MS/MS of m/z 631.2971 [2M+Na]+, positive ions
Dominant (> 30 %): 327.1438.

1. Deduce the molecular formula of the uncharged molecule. C15H20N4O3
2. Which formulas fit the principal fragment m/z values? 327.1438 C15H20N4NaO3+
3. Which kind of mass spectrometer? Bruker timsTOF Pro 2
4. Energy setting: 60 eV
5. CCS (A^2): 236.9
